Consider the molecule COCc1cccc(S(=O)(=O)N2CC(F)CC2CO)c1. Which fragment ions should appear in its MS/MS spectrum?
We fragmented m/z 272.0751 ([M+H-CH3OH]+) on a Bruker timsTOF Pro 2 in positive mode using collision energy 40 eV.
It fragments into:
mz,intensity,formula
65.039,7,
77.039,5,C6H5+
80.050,26,C5H6N+
83.030,5,C5H4F+
89.039,58,C7H5+
90.046,45,C7H6+
91.054,100,C7H7+
107.049,18,C7H7O+
109.045,13,
116.050,8,C5H7FNO+
155.016,51,C7H7O2S+
173.007,52,
CCS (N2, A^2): 154.1
